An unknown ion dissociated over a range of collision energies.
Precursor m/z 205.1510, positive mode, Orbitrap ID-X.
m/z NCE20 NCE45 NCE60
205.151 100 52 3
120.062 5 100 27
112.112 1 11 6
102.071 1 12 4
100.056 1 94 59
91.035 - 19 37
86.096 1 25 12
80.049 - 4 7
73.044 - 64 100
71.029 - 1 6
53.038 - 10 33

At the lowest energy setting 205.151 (C10H19F2N2+) is the base peak; at the highest, 73.044 (C4H6F+) is.
Adduct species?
[M+H]+
Determine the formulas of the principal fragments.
120.062 C5H8F2N+, 112.112 C7H14N+, 102.071 C5H9FN+, 100.056 C5H7FN+, 91.035 C4H5F2+, 86.096 C5H12N+, 73.044 C4H6F+, 53.038 C4H5+
Formula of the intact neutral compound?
C10H18F2N2
Give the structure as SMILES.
FC1(F)CNCCC1N1CCCCC1
Structure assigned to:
3',3'-Difluoro-1,4'-bipiperidine
